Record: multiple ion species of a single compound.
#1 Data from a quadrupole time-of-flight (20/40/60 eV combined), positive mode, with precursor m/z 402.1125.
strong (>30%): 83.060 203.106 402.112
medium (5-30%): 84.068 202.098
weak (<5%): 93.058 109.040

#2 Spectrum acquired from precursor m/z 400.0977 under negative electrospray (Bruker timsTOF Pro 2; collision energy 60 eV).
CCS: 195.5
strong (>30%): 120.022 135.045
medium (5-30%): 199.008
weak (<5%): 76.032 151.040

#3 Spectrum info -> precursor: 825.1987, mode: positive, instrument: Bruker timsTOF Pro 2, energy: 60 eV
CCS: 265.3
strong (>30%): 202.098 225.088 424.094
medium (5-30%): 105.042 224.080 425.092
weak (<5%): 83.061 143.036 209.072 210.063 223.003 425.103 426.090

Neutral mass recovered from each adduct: 401.1052 from 402.1125 as [M+H]+, 401.1050 from 400.0977 as [M-H]-, 401.1047 from 825.1987 as [2M+Na]+.
1. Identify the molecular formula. C19H19N3O5S
2. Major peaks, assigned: from the [M-H]- precursor, 199.008 C8H7O4S-; 135.045 C8H7O2-
3. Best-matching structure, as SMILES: COC(=O)c1cccc(S(=O)(=O)Nc2c(C)n(C)n(-c3ccccc3)c2=O)c1
